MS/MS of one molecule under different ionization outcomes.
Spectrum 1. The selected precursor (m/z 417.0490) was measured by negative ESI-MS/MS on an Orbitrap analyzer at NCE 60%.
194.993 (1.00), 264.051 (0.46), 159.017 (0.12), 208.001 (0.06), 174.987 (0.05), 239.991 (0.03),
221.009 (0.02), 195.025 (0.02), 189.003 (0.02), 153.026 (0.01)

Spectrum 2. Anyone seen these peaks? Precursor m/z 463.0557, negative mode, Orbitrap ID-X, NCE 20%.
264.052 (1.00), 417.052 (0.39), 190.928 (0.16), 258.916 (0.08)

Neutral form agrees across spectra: 418.0563 from 417.0490 as [M-H]-; 418.0575 from 463.0557 as [M+HCOO]-.
Give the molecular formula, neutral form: C17H15Cl2F3N4O. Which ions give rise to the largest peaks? from the [M+HCOO]- precursor, 417.052 C17H14Cl2F3N4O-, 264.052 C10H10ClF3N3-. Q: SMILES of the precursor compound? O=C(Nc1cccc(Cl)c1)N1CCN(c2ncc(C(F)(F)F)cc2Cl)CC1. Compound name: 4-[3-CHLORO-5-(TRIFLUOROMETHYL)PYRIDIN-2-YL]-N-(3-CHLOROPHENYL)PIPERAZINE-1-CARBOXAMIDE.
